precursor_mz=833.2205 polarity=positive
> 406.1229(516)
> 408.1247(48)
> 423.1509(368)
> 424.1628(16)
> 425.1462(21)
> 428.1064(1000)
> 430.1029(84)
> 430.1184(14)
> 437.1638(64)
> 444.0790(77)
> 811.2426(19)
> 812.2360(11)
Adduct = [2M+Na]+
Formula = C19H20FN3O4S
Instrument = Bruker timsTOF Pro 2
Collision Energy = 20 eV
Ccs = 277.4
